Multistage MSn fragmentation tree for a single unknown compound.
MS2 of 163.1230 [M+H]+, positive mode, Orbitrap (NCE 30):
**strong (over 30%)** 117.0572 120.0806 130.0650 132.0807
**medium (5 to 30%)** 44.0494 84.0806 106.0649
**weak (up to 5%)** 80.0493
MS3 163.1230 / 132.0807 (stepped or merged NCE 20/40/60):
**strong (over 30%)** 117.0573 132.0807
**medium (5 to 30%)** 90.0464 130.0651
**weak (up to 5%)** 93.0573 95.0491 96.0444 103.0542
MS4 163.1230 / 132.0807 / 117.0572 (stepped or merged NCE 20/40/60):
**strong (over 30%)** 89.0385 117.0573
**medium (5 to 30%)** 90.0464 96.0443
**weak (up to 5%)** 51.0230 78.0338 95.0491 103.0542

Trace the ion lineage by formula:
C10H15N2+, minus CH5N gives C9H10N+, minus CH3 gives C8H7N+
Write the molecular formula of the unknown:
C10H14N2
Can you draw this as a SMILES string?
CNCCC=Cc1cccnc1
Identify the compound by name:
Metanicotine
Has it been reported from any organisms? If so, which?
Duboisia hopwoodii
